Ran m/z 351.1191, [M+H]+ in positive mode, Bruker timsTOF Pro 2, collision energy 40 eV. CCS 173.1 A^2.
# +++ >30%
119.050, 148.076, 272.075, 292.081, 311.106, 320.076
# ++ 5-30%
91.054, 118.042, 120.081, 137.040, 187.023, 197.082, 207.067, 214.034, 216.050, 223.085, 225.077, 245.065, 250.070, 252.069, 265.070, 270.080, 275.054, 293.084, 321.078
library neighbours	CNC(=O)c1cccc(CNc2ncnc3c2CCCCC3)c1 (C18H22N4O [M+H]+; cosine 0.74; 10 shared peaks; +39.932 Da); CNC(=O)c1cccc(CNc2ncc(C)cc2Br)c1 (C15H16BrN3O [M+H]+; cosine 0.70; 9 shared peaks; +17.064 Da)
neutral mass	350.1103
formula	C15H13F3N6O
smiles	CNC(=O)c1cccc(CNc2nc(C(F)(F)F)nc3[nH]cnc23)c1
name	N-methyl-3-({[2-(trifluoromethyl)-9H-purin-6-yl]amino}methyl)benzamide
